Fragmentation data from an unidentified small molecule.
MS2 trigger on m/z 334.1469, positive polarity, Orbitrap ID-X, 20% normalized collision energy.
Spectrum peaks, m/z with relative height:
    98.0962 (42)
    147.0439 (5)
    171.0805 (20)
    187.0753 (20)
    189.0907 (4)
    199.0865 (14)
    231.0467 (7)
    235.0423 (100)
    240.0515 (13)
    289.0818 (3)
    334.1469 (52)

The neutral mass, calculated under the [M+H]+ assumption, is 334.1469 - 1.0073 = 333.1396 Da.
23 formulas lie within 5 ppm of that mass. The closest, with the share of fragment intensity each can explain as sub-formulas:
C18H23NO3S -0.7 ppm, 87%
C9H25FN5O3PS -1.1 ppm, 82%
C10H25ClFN5O2S -1.6 ppm, 80%
Result: C18H23NO3S explains the most MS/MS signal at -0.7 ppm, RDBE 8.
Observed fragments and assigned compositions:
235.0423 C12H11O3S+, loss of C6H13N
231.0467 C13H11O2S+, loss of C5H13NO
171.0805 C12H11O+, loss of C6H13NO2S
98.0962 C6H12N+, loss of C12H12O3S
For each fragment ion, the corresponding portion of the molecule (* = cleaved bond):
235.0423 *S(=O)(=O)c1ccc2cc(OCC)ccc2c1
171.0805 *c1ccc2cc(OCC)ccc2c1
98.0962 *N1CCCCCC1
Matched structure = 1-(6-ethoxynaphthalen-2-yl)sulfonylazepane, C18H23NO3S, CCOc1ccc2cc(S(=O)(=O)N3CCCCCC3)ccc2c1
